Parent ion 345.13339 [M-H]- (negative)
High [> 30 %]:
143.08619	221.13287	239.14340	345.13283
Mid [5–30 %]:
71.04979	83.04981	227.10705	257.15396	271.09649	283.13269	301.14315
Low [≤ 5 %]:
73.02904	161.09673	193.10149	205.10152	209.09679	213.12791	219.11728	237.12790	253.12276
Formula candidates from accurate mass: C17H24F2O3S (-2.2 ppm), C19H22O6 (-2.8 ppm), C17H21F3O4 (+4.3 ppm); 36 CHNOPSFCl formulas within 5 ppm. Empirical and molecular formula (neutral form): C19H22O6. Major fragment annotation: 239.14340 C17H19O-; 221.13287 C17H17-; 143.08619 C11H11-. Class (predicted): Prenol lipids / Diterpenoids. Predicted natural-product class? Terpenoids / Diterpenoids / Gibberellins. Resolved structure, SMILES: C=C1CC23CC1(O)CCC2C12C=CC(O)C(C)(C(=O)O1)C2C3C(=O)O. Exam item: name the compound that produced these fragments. Gibberellins. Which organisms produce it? Prunus persica, Prunus davidiana, Prunus cerasus and others. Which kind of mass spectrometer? Orbitrap ID-X. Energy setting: merged NCE 20/30/60.
